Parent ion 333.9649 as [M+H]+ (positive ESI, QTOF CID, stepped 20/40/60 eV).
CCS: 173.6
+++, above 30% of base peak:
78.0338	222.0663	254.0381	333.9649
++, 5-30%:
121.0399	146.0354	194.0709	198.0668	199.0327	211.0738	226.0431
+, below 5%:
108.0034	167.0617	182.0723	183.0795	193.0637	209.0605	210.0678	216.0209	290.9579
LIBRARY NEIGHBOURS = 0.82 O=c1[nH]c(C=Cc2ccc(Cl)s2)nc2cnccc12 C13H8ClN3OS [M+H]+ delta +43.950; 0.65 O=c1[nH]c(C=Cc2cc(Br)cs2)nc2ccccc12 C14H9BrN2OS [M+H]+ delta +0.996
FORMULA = C13H8BrN3OS
PRECURSOR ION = C13H9BrN3OS+
FRAGMENTS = 254.0381 C13H8N3OS+, 226.0431 C12H8N3S+, 146.0354 C7H4N3O+, 108.0034 C6H4S+
NEUTRAL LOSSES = BrH (hydrogen bromide) to 254.0381
GROUPS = pyridine; thiophene; pyrimidine; aryl bromide
SMILES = O=c1[nH]c(C=Cc2cc(Br)cs2)nc2cnccc12
NAME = 2-[2-(4-bromothiophen-2-yl)ethenyl]-3H,4H-pyrido[3,4-d]pyrimidin-4-one
